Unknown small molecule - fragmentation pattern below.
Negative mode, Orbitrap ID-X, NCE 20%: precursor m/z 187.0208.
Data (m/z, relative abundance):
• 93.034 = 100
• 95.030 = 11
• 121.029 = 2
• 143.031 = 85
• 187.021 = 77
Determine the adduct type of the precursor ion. [M-H]-. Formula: C8H6F2O3. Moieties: carboxylic acid, benzene ring. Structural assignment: O=C(O)c1cccc(OC(F)F)c1. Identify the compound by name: 3-(Difluoromethoxy)benzoic acid.
